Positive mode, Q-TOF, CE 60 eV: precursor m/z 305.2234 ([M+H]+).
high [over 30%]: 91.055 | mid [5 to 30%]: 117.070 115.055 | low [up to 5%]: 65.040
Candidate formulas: C18H28N2O2 (+3.4 ppm), C13H26F2N6 (-8.5 ppm), C23H28 (-9.8 ppm); 10 CHNOPSFCl formulas within 10 ppm. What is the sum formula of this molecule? C18H28N2O2. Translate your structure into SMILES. COCC(Cc1ccccc1)N(C)CC(=O)NC1CCCC1.
